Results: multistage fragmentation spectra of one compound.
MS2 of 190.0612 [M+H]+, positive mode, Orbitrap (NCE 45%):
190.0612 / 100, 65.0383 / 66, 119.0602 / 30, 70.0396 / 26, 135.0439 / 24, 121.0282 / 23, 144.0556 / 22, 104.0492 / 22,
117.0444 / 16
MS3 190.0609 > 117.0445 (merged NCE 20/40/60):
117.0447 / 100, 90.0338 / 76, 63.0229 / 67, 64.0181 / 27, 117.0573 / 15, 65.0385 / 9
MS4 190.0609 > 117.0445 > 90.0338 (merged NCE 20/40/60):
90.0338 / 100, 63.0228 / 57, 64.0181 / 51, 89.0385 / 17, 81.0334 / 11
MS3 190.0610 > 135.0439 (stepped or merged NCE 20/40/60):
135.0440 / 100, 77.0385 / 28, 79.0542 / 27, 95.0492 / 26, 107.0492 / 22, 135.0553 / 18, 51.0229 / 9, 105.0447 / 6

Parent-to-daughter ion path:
C9H8N3O2+ -(CHN3)-> C8H7O2+
FORMULA: C9H7N3O2
SMILES: O=C(O)c1cccc(-n2cncn2)c1
